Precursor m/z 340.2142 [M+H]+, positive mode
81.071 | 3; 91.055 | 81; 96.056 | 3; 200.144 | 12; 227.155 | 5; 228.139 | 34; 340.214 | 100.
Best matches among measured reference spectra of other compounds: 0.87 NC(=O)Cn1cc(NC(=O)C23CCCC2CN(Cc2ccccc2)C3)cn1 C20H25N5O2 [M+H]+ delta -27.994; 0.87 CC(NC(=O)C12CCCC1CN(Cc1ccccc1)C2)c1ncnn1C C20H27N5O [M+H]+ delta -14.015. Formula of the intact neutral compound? C19H25N5O. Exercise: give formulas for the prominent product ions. 228.139 C15H18NO+; 200.144 C14H18N+; 91.055 C7H7+. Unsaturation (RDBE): 10. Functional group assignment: amide, tertiary amine, benzene ring, pyrrolidine. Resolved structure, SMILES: CC(NC(=O)C12CCCC1CN(Cc1ccccc1)C2)c1nc[nH]n1. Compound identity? (3aS,6aS)-2-benzyl-N-[1-(1H-1,2,4-triazol-3-yl)ethyl]-octahydrocyclopenta[c]pyrrole-3a-carboxamide. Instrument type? Bruker timsTOF Pro 2. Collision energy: stepped 20/40/60 eV. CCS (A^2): 186.7.
